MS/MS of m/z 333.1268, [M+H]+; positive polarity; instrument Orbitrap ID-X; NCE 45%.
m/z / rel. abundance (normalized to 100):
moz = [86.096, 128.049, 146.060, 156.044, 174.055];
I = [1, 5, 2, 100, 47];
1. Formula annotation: C17H20N2O3S
2. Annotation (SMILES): CS(=O)(=O)C1CCCN(C(=O)c2cccc3cccnc23)CC1
